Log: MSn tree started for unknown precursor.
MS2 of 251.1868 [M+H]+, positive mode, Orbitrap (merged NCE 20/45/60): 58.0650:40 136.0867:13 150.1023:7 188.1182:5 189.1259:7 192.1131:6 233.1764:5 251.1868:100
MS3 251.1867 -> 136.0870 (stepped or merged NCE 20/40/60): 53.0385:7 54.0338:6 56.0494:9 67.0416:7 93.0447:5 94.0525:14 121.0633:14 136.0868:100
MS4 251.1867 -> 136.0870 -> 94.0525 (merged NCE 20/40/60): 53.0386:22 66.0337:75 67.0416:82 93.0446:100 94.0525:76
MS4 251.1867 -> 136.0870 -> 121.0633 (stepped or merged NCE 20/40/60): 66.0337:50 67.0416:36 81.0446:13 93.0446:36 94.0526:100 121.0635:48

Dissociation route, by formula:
C13H23N4O+ -(C6H13NO)-> C7H10N3+ -(C2H4N)-> C5H6N2+
C13H23N4O+ -(C6H13NO)-> C7H10N3+ -(CH3)-> C6H7N3+
formula: C13H22N4O
smiles: CCc1cc(N2CCC(O)(CN(C)C)C2)ncn1
